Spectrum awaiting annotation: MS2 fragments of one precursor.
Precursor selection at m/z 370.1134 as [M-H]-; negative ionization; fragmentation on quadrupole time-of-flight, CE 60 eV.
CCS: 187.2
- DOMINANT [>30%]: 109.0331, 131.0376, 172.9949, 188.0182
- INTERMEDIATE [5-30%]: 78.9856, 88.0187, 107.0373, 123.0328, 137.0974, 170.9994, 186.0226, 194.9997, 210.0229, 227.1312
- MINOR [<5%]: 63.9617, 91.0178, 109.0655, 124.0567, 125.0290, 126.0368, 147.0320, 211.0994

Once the [M-H]- adduct is accounted for, M = 370.1134 + 1.0073 = 371.1207 Da.
Accurate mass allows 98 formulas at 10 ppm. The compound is C17H22FNO5S (+1.1 ppm, 7 rings plus double bonds).
Working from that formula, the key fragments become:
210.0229 C9H8NO3S-, loss of C8H13FO2
188.0182 C7H7FNO2S-, loss of C10H14O3
172.9949 C6H4FNO2S-, loss of C11H17O3
131.0376 C8H5NO-, loss of C9H16FO4S
78.9856 CH3O2S-, loss of C16H18FNO3
Pieces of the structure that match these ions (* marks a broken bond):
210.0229 *CC(=O)Nc1cc(S(C)(=O)=O)ccc1*
188.0182 *Nc1cc(S(C)(=O)=O)ccc1F
172.9949 *Nc1cc(S(*)(=O)=O)ccc1F
78.9856 *S(C)(=O)=O
It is 2-(1-{[(2-fluoro-5-methanesulfonylphenyl)carbamoyl]methyl}cyclohexyl)acetic acid, C17H22FNO5S; SMILES string CS(=O)(=O)c1ccc(F)c(NC(=O)CC2(CC(=O)O)CCCCC2)c1.
